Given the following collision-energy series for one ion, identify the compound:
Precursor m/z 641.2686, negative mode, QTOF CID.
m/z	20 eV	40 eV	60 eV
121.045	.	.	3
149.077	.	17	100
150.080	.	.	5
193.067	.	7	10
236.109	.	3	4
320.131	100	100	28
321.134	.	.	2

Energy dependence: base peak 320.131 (C17H19FNO4-) at low CE -> 149.077 (C10H10F-) at high CE.
adduct	[2M-H]-
fragments	320.131 C17H19FNO4-, 193.067 C11H10FO2-, 149.077 C10H10F-
formula	C17H20FNO4
smiles	O=C(O)CC1CN(C(=O)C2(c3cccc(F)c3)CCC2)CCO1
